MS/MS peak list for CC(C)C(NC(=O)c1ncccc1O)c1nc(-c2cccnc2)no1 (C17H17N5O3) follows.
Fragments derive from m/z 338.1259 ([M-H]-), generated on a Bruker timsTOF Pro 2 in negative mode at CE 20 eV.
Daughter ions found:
above 30% of base peak at m/z 338.124	216.077	191.082.
5-30% at m/z 234.087	216.081	145.028	119.027.
below 5% at m/z 216.022	137.036.
Collision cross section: 187.7
